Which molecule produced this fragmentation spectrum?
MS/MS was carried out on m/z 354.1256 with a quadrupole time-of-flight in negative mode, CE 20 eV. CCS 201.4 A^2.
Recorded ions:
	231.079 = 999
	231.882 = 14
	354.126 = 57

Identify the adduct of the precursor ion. [M-H]-
Give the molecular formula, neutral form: C19H18FN3O3
Functional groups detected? amide; lactam; benzene ring; pyridine; aryl fluoride
Deduced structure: O=C(Nc1cnc2c(c1)COCC2)C1CC(=O)N(c2ccccc2F)C1
